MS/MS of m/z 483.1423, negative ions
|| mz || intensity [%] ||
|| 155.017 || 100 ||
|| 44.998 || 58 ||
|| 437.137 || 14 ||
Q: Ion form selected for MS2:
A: [M+HCOO]-
Q: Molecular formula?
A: C22H27ClO7
Q: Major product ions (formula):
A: 437.137 C22H26ClO7-
Q: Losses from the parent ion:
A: CH2O2 (formic acid from the adduct) to 437.137
Q: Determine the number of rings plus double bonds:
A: 9
Q: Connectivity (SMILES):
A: CCOc1ccc(Cc2cc(C3(OC)OC(CO)C(O)C(O)C3O)ccc2Cl)cc1
Q: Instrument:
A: Orbitrap ID-X
Q: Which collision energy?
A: 15% (normalized)
